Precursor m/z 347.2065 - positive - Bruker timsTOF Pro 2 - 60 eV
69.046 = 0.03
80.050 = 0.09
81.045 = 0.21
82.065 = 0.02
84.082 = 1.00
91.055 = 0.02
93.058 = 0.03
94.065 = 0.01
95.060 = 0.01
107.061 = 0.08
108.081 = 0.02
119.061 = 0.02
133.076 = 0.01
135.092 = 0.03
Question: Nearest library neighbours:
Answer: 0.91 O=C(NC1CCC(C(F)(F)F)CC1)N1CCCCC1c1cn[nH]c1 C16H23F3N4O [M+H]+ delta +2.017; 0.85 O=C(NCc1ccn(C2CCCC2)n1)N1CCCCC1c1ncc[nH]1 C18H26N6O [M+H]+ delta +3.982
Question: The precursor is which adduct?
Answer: [M+H]+
Question: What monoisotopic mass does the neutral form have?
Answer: 346.1980
Question: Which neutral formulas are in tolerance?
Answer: C16H25F3N4O (+3.4 ppm), C14H22N10O (+4.1 ppm), C13H29F3N4OS (-6.3 ppm); 30 CHNOPSFCl formulas within 10 ppm
Question: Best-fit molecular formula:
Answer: C16H25F3N4O
Question: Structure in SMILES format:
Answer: n1cc(C2CCCCN2C(=O)NC(CC(C)(C)C)C(F)(F)F)c[nH]1
